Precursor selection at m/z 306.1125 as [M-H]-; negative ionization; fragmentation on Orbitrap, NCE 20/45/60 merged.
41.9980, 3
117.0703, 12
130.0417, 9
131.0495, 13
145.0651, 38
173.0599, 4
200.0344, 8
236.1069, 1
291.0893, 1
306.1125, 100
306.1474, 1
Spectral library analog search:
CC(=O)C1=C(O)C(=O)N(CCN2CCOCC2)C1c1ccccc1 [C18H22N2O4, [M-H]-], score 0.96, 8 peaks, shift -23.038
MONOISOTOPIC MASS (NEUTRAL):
307.1208
Formula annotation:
C19H17NO3
Deduced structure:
c1cccc(C2C(C(C)=O)=C(O)C(=O)N2Cc2ccccc2)c1
